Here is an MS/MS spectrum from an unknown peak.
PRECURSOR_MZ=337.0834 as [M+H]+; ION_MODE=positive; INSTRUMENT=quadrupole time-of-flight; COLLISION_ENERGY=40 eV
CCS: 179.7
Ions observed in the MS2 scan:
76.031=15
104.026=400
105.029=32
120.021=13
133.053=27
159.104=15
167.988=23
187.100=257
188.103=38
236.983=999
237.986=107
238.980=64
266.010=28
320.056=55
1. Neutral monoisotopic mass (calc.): 336.0755
2. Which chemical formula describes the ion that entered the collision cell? C13H16F3N2O3S+
3. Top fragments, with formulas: 320.056 C13H13F3NO3S+; 236.983 C8H4F3O3S+; 104.026 C7H4O+
4. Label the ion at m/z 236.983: C8H4F3O3S+
5. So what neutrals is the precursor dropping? H3N (ammonia) to 320.056
6. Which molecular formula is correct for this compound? C13H15F3N2O3S
7. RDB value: 6
8. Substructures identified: amide; primary amine; benzene ring; piperidine; trifluoromethyl
9. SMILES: C1CCC(N)CN1C(=O)c1ccc(S(=O)(=O)C(F)(F)F)cc1
